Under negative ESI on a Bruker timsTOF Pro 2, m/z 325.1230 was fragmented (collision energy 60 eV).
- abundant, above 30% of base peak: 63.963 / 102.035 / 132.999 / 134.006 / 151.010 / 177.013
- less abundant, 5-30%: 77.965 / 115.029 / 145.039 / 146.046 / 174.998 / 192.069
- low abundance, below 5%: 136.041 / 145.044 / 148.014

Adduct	[M-H]-
Formula	C15H22N2O4S
Smiles	CC1(CS(=O)(=O)NCc2cccc(C(N)=O)c2)CCOCC1
